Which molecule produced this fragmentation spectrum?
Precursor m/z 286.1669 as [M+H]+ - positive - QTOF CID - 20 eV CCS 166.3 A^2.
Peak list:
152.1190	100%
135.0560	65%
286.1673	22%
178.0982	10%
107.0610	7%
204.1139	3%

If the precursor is [M+H]+, then M = 286.1669 - 1.0073 = 285.1596 Da.
14 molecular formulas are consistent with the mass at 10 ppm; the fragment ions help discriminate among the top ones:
C12H20FN5O2 -1.7 ppm, 98%
C15H19N5O +2.3 ppm, 100%
C13H24N3O2P -3.5 ppm, 98%
Final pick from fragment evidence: C15H19N5O, at +2.3 ppm, RDBE 9.
Assign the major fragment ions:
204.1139 C11H14N3O+, loss of C4H6N2
178.0982 C9H12N3O+, loss of C6H8N2
152.1190 C8H14N3+, loss of C7H6N2O
135.0560 C7H7N2O+, loss of C8H13N3
107.0610 C6H7N2+, loss of C9H13N3O
Suggested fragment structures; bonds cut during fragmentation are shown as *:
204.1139 *C1CCN(C(=O)c2c[nH]nc2C2CC2)C1
178.0982 *C(=O)N1CCC(n2cc(C)cn2)C1
152.1190 *N1CCC(n2cc(C)cn2)C1
135.0560 *C(=O)c1c[nH]nc1C1CC1
Our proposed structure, C1CC(n2cc(C)cn2)CN1C(=O)c1c[nH]nc1C1CC1, matches the formula C15H19N5O.
